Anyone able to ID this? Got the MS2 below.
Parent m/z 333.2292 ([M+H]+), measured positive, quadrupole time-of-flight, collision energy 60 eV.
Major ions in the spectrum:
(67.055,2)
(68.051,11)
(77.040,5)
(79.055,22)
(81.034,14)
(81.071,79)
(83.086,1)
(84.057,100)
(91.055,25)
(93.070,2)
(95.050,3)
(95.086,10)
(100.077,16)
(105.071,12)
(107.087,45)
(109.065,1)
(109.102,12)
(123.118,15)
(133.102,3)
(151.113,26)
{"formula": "C18H28N4O2", "smiles": "C1(c2nncn2C)CC(OC)CN1C(=O)C=C1CCC(C)(C)CC1"}
